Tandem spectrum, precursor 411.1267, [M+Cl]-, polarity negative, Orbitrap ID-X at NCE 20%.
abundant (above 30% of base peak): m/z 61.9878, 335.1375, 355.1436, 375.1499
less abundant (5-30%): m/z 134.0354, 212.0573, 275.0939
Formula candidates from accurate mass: C16H18F2N8O (+0.4 ppm), C12H23F3N4O6 (+0.9 ppm), C14H29FO8S (+1.5 ppm), C16H26F5O2P (-4.7 ppm); 48 CHNOPSFCl formulas within 5 ppm. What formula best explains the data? C16H18F2N8O. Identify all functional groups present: amide, pyrazole. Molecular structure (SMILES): O=C(Nc1cnn(Cc2nnc3n2CCCC3)c1)c1ccnn1CC(F)F.
